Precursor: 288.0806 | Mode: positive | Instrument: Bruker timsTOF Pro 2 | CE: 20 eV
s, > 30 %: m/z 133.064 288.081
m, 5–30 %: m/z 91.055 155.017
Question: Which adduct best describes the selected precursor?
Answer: [M+H]+
Question: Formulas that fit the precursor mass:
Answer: C14H13N3O2S (+1.7 ppm), C9H14ClN7S (+4.6 ppm), C8H13ClF3N5O (-9.6 ppm), C7H18N3O5PS (+9.9 ppm); 40 CHNOPSFCl formulas within 10 ppm
Question: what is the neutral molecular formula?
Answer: C14H13N3O2S
Question: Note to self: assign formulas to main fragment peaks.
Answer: 155.017 C7H7O2S+, 91.055 C7H7+
Question: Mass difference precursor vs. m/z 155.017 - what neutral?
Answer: C7H7N3
Question: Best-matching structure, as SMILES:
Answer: Cc1ccccc1S(=O)(=O)Nc1nc2ccccc2[nH]1
Question: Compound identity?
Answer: N-(1H-1,3-benzodiazol-2-yl)-2-methylbenzene-1-sulfonamide
